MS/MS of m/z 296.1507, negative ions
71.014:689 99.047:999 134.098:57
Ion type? [M-H]-
Q: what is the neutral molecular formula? C15H23NO5
Which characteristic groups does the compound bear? carboxylic acid; alcohol; carbamate; piperidine
Assigned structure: O=C(OC1CCC1)N1CCCC(O)(C2(C(=O)O)CCC2)C1
Name: 1-[1-(cyclobutoxycarbonyl)-3-hydroxypiperidin-3-yl]cyclobutane-1-carboxylic acid
Which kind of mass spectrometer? Bruker timsTOF Pro 2
CE: 60 eV
CCS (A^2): 170.2
